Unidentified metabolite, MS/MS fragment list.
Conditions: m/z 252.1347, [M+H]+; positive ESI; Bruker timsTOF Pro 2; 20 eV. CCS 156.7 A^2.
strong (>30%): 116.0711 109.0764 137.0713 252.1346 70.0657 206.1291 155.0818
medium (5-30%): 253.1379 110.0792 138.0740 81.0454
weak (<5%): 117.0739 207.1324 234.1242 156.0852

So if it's [M+H]+, the molecule itself is 252.1347 - 1.0073 = 251.1274 Da.
Candidates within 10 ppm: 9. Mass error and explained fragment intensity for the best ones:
C12H17N3O3 +1.7 ppm, 81%
C9H18FN3O4 -2.8 ppm, 24%
C10H22NO4P -4.9 ppm, 24%
C11H22ClNO3 -5.6 ppm, 24%
C10H14FN7 -8.2 ppm, 23%
Best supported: C12H17N3O3, mass error +1.7 ppm, RDBE 6.
Top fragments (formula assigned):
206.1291 C11H16N3O+, loss of formic acid (or H2O + CO) (CH2O2)
137.0713 C7H9N2O+, loss of C5H9NO2
116.0711 C5H10NO2+, loss of C7H8N2O
109.0764 C6H9N2+, loss of C6H9NO3
81.0454 C4H5N2+, loss of C8H13NO3
70.0657 C4H8N+, loss of C8H10N2O3; pyrrolinium (proline/pyrrolidine immonium)
Structure: CCn1ccc(CC(=O)N2CCCC2C(=O)O)n1 (C12H17N3O3).
